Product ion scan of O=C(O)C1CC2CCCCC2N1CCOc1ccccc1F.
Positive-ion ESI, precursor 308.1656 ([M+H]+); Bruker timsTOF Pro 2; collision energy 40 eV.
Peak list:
79.0548 7
81.0706 16
91.0547 6
108.0820 10
111.0614 6
124.1129 14
136.1128 6
139.0563 81
166.0672 13
182.0984 22
212.0728 16
262.1604 100
CCS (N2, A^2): 169.2
